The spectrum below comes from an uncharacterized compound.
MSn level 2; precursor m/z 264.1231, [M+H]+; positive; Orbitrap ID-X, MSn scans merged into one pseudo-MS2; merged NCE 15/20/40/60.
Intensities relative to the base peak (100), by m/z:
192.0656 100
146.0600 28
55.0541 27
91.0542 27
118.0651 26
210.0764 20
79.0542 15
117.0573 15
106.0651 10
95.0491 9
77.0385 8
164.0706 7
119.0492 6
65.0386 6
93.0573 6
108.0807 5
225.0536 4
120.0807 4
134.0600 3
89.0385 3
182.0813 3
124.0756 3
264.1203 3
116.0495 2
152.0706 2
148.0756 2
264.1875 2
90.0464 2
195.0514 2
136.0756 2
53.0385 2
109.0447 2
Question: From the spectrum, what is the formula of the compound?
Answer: C14H17NO4
Question: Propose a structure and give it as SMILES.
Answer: Cc1ccc(C(=O)O)cc1NC(=O)COCC1CC1
